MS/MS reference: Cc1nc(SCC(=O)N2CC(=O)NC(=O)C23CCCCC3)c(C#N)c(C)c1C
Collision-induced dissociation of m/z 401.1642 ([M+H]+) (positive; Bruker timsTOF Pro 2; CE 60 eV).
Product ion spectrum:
LARGE (30-100%): 145.0765 191.0644
MEDIUM (5-30%): 91.0545 118.0654 147.0919 164.0533 193.0602
SMALL (0-5%): 81.0701 110.0963 116.0498 117.0575 176.0409 189.0485
CCS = 198.5
